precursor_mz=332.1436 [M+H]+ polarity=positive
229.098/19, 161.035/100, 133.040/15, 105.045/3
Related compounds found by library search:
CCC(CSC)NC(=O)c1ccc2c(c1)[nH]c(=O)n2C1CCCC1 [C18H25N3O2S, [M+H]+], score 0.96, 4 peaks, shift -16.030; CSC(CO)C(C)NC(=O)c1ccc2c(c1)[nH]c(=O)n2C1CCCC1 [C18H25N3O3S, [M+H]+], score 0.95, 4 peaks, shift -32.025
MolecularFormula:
C17H21N3O2S
Can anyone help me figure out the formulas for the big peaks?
229.098 C13H13N2O2+; 161.035 C8H5N2O2+; 133.040 C7H5N2O+
Candidate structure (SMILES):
O=C(c1ccc2c(c1)[nH]c(=O)n2C1CCCC1)N1CCSCC1
Instrument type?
Bruker timsTOF Pro 2
CE:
40 eV
CCS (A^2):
184.6
